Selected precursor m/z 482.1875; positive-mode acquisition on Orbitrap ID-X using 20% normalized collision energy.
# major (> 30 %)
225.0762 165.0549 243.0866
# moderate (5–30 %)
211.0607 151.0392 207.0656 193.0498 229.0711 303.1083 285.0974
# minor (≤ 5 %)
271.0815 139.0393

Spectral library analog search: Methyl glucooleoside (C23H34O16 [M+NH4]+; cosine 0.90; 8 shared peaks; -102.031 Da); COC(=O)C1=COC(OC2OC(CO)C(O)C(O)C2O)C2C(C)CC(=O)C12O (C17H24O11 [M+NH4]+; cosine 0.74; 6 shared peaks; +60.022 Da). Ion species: [M+NH4]+. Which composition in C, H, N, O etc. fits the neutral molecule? C19H28O13. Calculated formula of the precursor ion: C19H32NO13+. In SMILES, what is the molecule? COC(=O)C1=COC(OC2OC(CO)C(O)C(O)C2O)C(C(C)OC(C)=O)C1CC(=O)O. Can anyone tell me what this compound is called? Diderroside. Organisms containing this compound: Calycophyllum spruceanum.
